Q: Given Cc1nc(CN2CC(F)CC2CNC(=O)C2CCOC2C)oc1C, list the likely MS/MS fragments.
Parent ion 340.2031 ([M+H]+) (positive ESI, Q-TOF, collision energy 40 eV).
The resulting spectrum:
strong (>30%): 110.0604 [C6H8NO+]
medium (5-30%): 69.0336 [C4H5O+] 94.0652 [C6H8N+] 102.0717 [C5H9FN+] 114.0716 [C6H9FN+] 131.0983 [C6H12FN2+] 231.1509 [C11H20FN2O2+] 243.1503 [C12H20FN2O2+]
weak (<5%): 82.0653 [C5H8N+] 111.0443 [C6H7O2+] 111.0919 [C6H11N2+] 113.0598 [C6H9O2+] 116.0869 [C6H11FN+] 119.0979 [C5H12FN2+] 145.0773 [C6H10FN2O+] 159.0933 [C7H12FN2O+] 170.0983 [C9H13FNO+] 211.1249 [C11H16FN2O+] 214.1238 [C11H17FNO2+]
CCS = 174.8
